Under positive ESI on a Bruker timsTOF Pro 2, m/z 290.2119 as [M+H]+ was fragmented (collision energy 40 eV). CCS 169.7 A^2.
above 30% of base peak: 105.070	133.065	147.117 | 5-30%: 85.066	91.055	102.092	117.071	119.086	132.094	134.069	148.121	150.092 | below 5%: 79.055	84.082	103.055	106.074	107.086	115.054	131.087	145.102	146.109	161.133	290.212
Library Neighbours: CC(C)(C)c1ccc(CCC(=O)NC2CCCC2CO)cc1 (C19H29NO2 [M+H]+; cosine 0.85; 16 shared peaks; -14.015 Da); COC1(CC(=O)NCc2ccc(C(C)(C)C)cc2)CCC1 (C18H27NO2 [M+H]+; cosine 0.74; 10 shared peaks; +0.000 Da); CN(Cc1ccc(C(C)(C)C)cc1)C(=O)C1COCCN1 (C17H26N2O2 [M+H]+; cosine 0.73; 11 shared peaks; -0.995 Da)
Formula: C18H27NO2
Fragments: 147.117 C11H15+; 133.065 C9H9O+; 105.070 C8H9+
Smiles: CC1(NC(=O)CCc2ccc(C(C)(C)C)cc2)CCOC1
